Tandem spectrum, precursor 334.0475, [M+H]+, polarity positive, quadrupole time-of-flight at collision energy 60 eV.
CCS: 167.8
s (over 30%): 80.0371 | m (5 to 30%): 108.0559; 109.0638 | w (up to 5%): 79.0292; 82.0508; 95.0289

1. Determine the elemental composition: C12H10F3N3O3S
2. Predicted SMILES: CN(c1cnccn1)S(=O)(=O)c1cccc(OC(F)(F)F)c1
